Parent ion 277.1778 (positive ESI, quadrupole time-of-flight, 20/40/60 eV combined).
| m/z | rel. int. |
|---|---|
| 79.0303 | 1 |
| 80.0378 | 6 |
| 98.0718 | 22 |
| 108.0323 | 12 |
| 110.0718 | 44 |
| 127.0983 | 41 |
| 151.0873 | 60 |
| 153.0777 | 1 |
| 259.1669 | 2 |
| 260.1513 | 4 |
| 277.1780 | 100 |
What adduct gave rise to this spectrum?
[M+H]+
Neutral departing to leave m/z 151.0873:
C5H10N4
Formula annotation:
C13H20N6O
Hydrogen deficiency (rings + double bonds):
7
Candidate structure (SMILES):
Cc1nnc(CNC(=O)c2cc(CC(C)C)n[nH]2)n1C
Compound:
N-[(4,5-dimethyl-4H-1,2,4-triazol-3-yl)methyl]-3-(2-methylpropyl)-1H-pyrazole-5-carboxamide
